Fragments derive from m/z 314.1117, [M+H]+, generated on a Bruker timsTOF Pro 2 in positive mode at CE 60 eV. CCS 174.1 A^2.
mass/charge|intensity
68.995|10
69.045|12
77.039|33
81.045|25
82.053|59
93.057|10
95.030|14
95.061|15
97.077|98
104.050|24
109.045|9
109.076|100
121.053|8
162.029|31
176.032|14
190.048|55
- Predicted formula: C14H14F3N3O2
- Main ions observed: 109.076 C6H9N2+; 97.077 C5H9N2+; 82.053 C4H6N2+
- Inferred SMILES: CCc1nccn1CC(=O)Nc1ccc(OC(F)(F)F)cc1
